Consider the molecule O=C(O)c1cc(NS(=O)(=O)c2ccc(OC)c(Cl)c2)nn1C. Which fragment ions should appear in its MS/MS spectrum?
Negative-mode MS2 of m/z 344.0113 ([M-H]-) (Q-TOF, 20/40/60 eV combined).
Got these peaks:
+++ [over 30%]: 219.9844
++ [5 to 30%]: 140.9988,204.9612,300.0224
Collision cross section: 170.2
